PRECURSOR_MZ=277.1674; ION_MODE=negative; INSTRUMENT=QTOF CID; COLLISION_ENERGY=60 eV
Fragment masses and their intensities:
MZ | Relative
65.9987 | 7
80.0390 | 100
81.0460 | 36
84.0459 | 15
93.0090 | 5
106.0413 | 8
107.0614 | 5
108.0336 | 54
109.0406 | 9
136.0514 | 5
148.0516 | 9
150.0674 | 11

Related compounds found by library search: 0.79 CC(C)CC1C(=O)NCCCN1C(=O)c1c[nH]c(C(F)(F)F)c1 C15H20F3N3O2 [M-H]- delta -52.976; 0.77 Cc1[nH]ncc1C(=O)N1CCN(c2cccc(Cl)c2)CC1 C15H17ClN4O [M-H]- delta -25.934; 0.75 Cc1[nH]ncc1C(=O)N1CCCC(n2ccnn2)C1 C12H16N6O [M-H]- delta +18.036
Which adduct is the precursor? [M-H]-
Molecule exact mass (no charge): 278.1743
Formula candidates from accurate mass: C14H22N4O2 (+1.4 ppm), C11H23FN4O3 (-2.7 ppm), C12H27N2O3P (-4.5 ppm), C13H26O6 (+6.2 ppm); 7 CHNOPSFCl formulas within 10 ppm
Based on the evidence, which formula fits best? C14H22N4O2
Exercise: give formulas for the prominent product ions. 108.0336 C5H4N2O-; 84.0459 C4H6NO-; 80.0390 C4H4N2-
RDBE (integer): 6
Please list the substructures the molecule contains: amide; lactam; piperazine; pyrazole
In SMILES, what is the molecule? Cc1[nH]ncc1C(=O)N1CCN(CC(C)C)C(=O)C1C
